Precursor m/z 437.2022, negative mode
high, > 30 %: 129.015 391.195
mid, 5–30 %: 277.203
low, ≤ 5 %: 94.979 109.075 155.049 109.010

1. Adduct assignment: [M+HCOO]-
2. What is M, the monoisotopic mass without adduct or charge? 392.2024
3. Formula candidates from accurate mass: C20H26F2N4O2 (+4.1 ppm), C15H24F4N8 (-5.1 ppm), C13H23F3N10O (+8.0 ppm); 72 CHNOPSFCl formulas within 10 ppm
4. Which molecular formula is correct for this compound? C20H26F2N4O2
5. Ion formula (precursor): C21H27F2N4O4-
6. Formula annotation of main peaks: 391.195 C20H25F2N4O2-, 129.015 C6H3F2O-, 109.075 C6H9N2-
7. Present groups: urea, benzene ring, piperidine, pyrazole, aryl fluoride
8. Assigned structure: Fc1ccc(OC2CCN(C(=O)NC(C)c3cnn(C(C)C)c3)CC2)c(F)c1
9. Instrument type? Bruker timsTOF Pro 2
10. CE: stepped 20/40/60 eV
11. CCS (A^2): 206.8
